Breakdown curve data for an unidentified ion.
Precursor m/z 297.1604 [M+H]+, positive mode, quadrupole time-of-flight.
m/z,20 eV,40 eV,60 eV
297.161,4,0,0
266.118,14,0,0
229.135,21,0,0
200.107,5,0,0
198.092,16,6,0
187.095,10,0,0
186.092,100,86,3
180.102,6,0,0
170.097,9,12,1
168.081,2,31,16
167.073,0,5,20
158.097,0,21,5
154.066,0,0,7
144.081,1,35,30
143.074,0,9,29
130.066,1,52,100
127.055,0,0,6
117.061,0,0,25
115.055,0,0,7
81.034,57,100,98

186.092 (C12H12NO+) is most intense at low collision energy but is overtaken by 130.066 (C9H8N+) at high collision energy.
- Which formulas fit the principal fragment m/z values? 266.118 C17H16NO2+, 229.135 C14H17N2O+, 198.092 C13H12NO+, 186.092 C12H12NO+, 170.097 C12H12N+, 168.081 C12H10N+, 167.073 C12H9N+, 158.097 C11H12N+
- Proposed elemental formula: C18H20N2O2
- Exam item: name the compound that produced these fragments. N-[(furan-2-yl)methyl]-4-(1H-indol-3-yl)-N-methylbutanamide
- Give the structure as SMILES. CN(Cc1ccco1)C(=O)CCCc1c[nH]c2ccccc12
